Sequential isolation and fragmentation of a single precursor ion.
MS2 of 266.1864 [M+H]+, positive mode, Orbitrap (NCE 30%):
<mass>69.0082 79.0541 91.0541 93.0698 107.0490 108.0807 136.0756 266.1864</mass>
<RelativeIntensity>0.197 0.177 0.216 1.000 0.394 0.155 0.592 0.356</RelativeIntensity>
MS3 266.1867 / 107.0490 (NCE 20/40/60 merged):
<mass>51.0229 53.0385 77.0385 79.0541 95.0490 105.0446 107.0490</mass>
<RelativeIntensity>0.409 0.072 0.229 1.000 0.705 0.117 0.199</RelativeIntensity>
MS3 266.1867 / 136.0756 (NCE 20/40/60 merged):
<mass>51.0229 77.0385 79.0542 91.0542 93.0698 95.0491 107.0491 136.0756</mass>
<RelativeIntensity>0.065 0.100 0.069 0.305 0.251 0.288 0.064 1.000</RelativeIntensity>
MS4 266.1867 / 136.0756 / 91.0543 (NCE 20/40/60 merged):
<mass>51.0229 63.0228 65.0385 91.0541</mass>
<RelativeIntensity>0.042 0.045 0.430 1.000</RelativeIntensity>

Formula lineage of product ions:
C14H24N3O2+, minus C7H17N3O gives C7H7O+
C14H24N3O2+, minus C6H14N2O gives C8H10NO+, minus CH3NO gives C7H7+
1. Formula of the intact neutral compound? C14H23N3O2
2. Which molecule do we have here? 2-ethoxy-6-[3-(propan-2-yl)-1,2,4-oxadiazol-5-yl]-6-azaspiro[3.4]octane
3. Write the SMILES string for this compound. CCOC1CC2(CCN(c3nc(C(C)C)no3)C2)C1
